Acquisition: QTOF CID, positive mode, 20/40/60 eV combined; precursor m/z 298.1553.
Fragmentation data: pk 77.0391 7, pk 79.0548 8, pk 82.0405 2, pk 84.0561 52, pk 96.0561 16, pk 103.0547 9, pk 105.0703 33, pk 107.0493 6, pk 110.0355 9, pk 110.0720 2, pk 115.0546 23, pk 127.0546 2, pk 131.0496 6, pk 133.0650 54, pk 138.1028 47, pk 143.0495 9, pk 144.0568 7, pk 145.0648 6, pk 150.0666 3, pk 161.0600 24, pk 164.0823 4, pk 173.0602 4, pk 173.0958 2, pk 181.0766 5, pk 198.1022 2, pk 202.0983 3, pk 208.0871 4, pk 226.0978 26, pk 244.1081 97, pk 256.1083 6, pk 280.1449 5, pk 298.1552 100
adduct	[M+H]+
formula	C17H19N3O2
groups	amide, phenol, benzene ring, pyrazole
smiles	O=C(Nc1ccnn1C1CCC1)C1CC1c1cccc(O)c1
